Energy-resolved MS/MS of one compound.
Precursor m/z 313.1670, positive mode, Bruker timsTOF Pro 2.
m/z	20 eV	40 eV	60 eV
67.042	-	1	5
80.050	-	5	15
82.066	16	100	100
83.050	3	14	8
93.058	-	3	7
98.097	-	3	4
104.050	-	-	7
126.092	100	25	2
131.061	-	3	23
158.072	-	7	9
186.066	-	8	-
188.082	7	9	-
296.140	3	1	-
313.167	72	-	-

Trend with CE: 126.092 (C7H12NO+) dominant early, 82.066 (C5H8N+) dominant late.
{"adduct": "[M+H]+", "fragments": "126.092 C7H12NO+; 83.050 C5H7O+; 82.066 C5H8N+; 80.050 C5H6N+", "formula": "C17H20N4O2", "smiles": "O=C(CC1CCNCC1)Nc1ccc(Oc2cnccn2)cc1", "name": "2-(piperidin-4-yl)-N-[4-(pyrazin-2-yloxy)phenyl]acetamide"}
